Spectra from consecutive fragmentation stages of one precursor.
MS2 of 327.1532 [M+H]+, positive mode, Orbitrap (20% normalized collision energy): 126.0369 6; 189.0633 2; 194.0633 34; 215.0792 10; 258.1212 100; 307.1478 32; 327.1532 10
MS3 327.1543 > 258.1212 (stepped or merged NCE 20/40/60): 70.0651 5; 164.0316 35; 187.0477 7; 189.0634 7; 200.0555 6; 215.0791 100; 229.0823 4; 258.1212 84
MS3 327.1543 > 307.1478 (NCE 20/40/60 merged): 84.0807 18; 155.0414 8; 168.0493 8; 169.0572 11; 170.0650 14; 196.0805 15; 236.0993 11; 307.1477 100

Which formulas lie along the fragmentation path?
C14H18F3N6+ -(C2H3N3)-> C12H15F3N3+
C14H18F3N6+ -(FH)-> C14H17F2N6+
Question: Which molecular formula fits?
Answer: C14H17F3N6
Question: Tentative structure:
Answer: FC(F)(F)c1ccc(N2CCN(CCn3ccnn3)CC2)nc1
